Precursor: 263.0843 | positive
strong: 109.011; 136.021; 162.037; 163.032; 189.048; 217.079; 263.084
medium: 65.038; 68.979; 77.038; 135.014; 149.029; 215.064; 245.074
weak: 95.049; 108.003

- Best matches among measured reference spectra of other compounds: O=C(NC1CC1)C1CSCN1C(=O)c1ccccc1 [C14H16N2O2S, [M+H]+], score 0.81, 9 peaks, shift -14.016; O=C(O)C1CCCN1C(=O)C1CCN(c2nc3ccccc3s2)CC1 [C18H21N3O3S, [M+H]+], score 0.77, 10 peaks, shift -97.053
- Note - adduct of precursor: [M+H]+
- Formula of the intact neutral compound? C13H14N2O2S
- Fragmentation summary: 217.079 C12H13N2S+; 189.048 C10H9N2S+; 163.032 C8H7N2S+; 162.037 C9H8NS+; 136.021 C7H6NS+
- Which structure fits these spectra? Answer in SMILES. O=C(O)C1CCN(c2nc3ccccc3s2)CC1
- MS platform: Orbitrap ID-X, MSn scans merged into one pseudo-MS2
- Collision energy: NCE 20/40/45/60 merged
